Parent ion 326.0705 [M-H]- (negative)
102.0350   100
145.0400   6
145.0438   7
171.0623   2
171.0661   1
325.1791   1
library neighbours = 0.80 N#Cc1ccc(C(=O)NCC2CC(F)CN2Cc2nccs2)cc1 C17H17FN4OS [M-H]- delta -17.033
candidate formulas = C14H17NO6S (+0.4 ppm), C17H14ClN3O2 (+1.0 ppm), C12H14ClF4N3O (+5.0 ppm), C12H11F6N3O (-8.7 ppm), C9H15ClFN5O5 (+9.8 ppm); 71 CHNOPSFCl formulas within 10 ppm
formula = C17H14ClN3O2
fragments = 145.0400 C8H5N2O-; 102.0350 C7H4N-
groups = amide; nitrile; benzene ring; aryl chloride
smiles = N#Cc1cccc(C(=O)NCCNC(=O)c2ccccc2Cl)c1
instrument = Bruker timsTOF Pro 2
collision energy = 40 eV
ccs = 177.3
